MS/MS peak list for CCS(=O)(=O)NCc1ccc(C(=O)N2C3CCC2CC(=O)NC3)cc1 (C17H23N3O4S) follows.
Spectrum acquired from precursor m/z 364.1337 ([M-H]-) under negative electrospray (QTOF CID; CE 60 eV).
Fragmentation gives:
BIG PEAKS [above 30% of base peak]: 63.963	243.114 | MID-SIZE PEAKS [5-30%]: 77.967	93.002	108.013 | SMALL PEAKS [below 5%]: 64.971	79.981	120.044	244.114
CCS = 193.6
